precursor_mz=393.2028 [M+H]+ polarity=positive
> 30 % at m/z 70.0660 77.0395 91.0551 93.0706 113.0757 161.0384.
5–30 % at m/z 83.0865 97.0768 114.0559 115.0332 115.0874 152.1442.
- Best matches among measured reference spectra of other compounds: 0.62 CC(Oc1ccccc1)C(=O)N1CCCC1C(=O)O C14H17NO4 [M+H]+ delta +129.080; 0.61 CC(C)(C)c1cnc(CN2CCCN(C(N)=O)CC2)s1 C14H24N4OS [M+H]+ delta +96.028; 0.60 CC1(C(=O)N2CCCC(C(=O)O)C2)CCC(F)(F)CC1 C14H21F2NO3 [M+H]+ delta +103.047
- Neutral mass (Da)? 392.1945
- State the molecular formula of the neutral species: C18H30F2N2O3S
- Fragment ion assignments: 152.1442 C10H18N+; 115.0874 C5H11N2O+; 113.0757 C7H10F+; 97.0768 C5H9N2+; 70.0660 C4H8N+
- Structure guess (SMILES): C1CCN(C2CCCCC2)C(=O)C1NS(=O)(=O)CC1CCCCC1(F)F
- Instrument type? Bruker timsTOF Pro 2
- Collision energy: 60 eV
- CCS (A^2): 192.6
